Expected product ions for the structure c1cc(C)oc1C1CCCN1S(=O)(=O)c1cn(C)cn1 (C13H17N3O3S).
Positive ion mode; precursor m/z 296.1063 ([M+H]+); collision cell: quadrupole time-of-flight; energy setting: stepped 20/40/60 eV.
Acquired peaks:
<pre>
214.0669;1.00
145.0066;0.71 "C4H5N2O2S+"
214.0633;0.47
91.0545;0.45 "C7H7+"
115.0552;0.37 "C9H7+"
135.0804;0.34 "C9H11O+"
131.0269;0.30
117.0701;0.29 "C9H9+"
129.0138;0.23 "C4H5N2OS+"
81.0454;0.19 "C4H5N2+"
150.1005;0.15
113.0174;0.13
216.0645;0.13
101.0161;0.07 "C3H5N2S+"
77.0405;0.07
147.0055;0.06
</pre>
CCS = 232.5
